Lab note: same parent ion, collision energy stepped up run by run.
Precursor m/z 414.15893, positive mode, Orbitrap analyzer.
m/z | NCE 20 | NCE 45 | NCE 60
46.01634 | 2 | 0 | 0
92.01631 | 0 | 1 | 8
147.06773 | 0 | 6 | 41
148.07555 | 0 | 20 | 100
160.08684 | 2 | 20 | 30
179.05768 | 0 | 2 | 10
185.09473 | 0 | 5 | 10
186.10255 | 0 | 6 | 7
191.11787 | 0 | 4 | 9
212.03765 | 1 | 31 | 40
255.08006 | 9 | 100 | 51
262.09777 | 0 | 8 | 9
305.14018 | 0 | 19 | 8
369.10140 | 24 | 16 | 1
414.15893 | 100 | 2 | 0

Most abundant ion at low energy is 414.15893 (C20H24N5O3S+); at high energy it is 148.07555 (C9H10NO+).
Adduct:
[M+H]+
Main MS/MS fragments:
369.10140 C18H17N4O3S+; 305.14018 C18H17N4O+; 255.08006 C11H15N2O3S+; 212.03765 C9H10NO3S+; 160.08684 C9H10N3+; 148.07555 C9H10NO+; 147.06773 C9H9NO+
Candidate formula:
C20H23N5O3S
2D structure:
CN(C)S(=O)(=O)c1ccc(C(=O)NCCn2nc(-c3cccnc3)cc2C)cc1
